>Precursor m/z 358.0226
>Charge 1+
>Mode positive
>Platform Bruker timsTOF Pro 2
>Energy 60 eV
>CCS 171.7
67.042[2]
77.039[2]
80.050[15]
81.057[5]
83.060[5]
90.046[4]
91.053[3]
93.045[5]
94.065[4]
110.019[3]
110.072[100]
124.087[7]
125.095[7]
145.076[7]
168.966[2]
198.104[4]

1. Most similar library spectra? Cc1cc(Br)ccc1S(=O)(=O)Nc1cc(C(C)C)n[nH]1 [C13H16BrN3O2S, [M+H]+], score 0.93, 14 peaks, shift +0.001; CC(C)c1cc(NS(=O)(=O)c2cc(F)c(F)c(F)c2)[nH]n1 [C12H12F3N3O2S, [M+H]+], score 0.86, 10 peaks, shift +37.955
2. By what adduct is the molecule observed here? [M+H]+
3. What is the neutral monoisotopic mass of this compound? 357.0147
4. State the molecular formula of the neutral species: C13H16BrN3O2S
5. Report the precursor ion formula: C13H17BrN3O2S+
6. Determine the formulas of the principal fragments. 124.087 C6H10N3+; 110.072 C5H8N3+; 110.019 C6H6S+; 94.065 C6H8N+; 93.045 C5H5N2+; 90.046 C7H6+; 80.050 C5H6N+
7. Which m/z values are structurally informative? 77.039 = phenyl
8. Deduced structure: CC(C)c1cc(NS(=O)(=O)c2cccc(C)c2Br)[nH]n1
9. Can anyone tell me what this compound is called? 2-bromo-3-methyl-N-[3-(propan-2-yl)-1H-pyrazol-5-yl]benzene-1-sulfonamide
